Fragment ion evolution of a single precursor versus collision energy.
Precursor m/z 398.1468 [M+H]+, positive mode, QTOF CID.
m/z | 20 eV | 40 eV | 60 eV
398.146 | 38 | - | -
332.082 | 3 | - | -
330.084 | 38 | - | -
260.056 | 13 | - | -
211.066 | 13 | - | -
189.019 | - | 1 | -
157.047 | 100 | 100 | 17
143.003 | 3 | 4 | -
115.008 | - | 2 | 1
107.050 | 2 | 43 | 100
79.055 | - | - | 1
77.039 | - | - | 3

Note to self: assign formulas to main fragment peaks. 330.084 C12H14F2N5O2S+, 260.056 C11H12F2NO2S+, 157.047 C8H7F2O+. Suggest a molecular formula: C17H21F2N5O2S. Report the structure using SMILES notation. c1(OC(F)F)ccc(CN(C)C(=O)CSc2nnnn2C2CCCC2)cc1.
